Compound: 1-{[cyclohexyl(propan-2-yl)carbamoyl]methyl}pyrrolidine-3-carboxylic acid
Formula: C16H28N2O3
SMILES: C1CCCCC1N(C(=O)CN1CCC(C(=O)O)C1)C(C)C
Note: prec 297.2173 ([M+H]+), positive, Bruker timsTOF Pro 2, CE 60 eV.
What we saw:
mass = { 128.0715, 110.0608, 98.0606, 83.0499, 82.0660, 70.0657 };
y = { 1.000, 0.120, 0.028, 0.054, 0.065, 0.025 };
annotation = ["C6H10NO2+", "C6H8NO+", "C5H8NO+", "C5H7O+", "C5H8N+", "C4H8N+"]
